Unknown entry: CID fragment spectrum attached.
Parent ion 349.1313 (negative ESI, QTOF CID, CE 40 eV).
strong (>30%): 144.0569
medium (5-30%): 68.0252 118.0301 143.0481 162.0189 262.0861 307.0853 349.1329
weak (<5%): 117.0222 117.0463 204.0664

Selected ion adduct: [M-H]-
What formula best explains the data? C19H18N4O3
What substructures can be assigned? ester; amide; benzene ring
Proposed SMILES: CCCOC(=O)c1ccc(NC(=O)c2ccc(-n3cncn3)cc2)cc1
